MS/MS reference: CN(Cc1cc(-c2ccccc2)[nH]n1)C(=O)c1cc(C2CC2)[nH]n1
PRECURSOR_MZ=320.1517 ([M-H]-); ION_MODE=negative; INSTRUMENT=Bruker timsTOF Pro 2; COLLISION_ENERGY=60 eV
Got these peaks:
- >30%: 107.061 [C6H7N2-]
- 5-30%: 65.014 [C3HN2-] 66.035 [C4H4N-] 164.082 [C8H10N3O-]
Ion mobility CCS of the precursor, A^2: 186.4
